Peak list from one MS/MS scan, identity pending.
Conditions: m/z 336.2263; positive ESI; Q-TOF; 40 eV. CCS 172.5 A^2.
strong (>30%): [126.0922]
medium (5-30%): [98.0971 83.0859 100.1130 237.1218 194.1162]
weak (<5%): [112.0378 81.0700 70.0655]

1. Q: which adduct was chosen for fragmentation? [M+H]+
2. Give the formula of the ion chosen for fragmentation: C16H29F3N3O+
3. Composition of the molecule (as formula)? C16H28F3N3O
4. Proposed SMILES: CC1CCCCN1C(=O)NCCC1CCN(CC(F)(F)F)CC1
